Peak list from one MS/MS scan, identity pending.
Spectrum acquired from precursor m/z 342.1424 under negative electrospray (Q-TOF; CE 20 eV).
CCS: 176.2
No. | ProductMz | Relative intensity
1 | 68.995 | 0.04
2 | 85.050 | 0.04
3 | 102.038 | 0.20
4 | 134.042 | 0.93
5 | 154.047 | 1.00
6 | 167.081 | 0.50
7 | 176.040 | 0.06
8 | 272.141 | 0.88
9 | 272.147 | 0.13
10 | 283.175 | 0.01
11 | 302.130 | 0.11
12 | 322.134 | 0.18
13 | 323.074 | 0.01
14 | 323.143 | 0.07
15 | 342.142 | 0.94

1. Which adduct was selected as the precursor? [M-H]-
2. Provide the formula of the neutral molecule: C16H20F3N3O2
3. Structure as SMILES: c1ccc(C(NC(=O)NCCCN2CCCC2=O)C(F)(F)F)cc1
4. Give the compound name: 3-[3-(2-oxopyrrolidin-1-yl)propyl]-1-(2,2,2-trifluoro-1-phenylethyl)urea
